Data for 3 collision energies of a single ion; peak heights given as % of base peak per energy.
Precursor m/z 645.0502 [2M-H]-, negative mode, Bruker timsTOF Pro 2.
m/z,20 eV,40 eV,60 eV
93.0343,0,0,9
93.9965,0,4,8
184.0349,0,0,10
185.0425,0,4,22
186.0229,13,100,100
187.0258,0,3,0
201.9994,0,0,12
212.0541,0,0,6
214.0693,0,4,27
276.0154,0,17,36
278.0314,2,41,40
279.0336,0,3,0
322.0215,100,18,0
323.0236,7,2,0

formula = C14H13NO4S2
smiles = CNS(=O)(=O)c1ccc(Sc2ccccc2C(=O)O)cc1
name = 2-{[4-(methylsulfamoyl)phenyl]sulfanyl}benzoic acid
